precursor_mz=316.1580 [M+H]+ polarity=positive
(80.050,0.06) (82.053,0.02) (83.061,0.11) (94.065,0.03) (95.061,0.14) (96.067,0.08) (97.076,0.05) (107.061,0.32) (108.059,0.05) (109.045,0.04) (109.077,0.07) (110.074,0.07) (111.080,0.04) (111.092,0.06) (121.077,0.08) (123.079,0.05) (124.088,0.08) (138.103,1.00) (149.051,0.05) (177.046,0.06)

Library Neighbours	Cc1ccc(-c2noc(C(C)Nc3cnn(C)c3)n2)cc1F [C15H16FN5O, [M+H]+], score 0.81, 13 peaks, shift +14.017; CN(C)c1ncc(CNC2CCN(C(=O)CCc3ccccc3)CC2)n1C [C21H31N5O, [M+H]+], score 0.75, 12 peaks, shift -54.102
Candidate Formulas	C8H20ClF2N9 (+2.8 ppm), C16H18FN5O (+3.8 ppm), C14H28Cl2FNO (-7.9 ppm); 32 CHNOPSFCl formulas within 10 ppm
Formula	C16H18FN5O
Fragments	177.046 C9H6FN2O+, 121.077 C7H9N2+, 107.061 C6H7N2+, 95.061 C5H7N2+, 83.061 C4H7N2+
Smiles	Cc1ccc(-c2noc(C(C)Nc3cnn(C)c3C)n2)cc1F
Instrument	Bruker timsTOF Pro 2
Collision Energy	40 eV
Ccs	183.1
